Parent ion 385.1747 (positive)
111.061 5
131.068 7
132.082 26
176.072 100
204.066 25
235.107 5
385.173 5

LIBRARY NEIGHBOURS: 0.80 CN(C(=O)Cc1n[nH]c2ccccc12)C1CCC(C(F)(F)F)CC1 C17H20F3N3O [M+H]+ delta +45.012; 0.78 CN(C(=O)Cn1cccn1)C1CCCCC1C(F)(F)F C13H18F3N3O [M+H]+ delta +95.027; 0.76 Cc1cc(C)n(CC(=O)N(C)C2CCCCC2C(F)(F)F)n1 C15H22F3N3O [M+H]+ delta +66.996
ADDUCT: [M+H]+
CANDIDATE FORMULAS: C22H25FN2OS (+0.7 ppm), C14H21FN8O4 (+1.2 ppm), C18H28ClF3O3 (-1.3 ppm), C19H23F3N2O3 (+3.5 ppm), C18H34Cl2O2S (+4.6 ppm); 94 CHNOPSFCl formulas within 10 ppm
FORMULA: C19H23F3N2O3
NAME: N-methyl-2-[4-(2-oxo-1,3-oxazolidin-3-yl)phenyl]-N-[(1s,4s)-4-(trifluoromethyl)cyclohexyl]acetamide
SMILES: CN(C(=O)Cc1ccc(N2CCOC2=O)cc1)C1CCC(C(F)(F)F)CC1
INSTRUMENT: Bruker timsTOF Pro 2
COLLISION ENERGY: 40 eV
CCS: 197.3
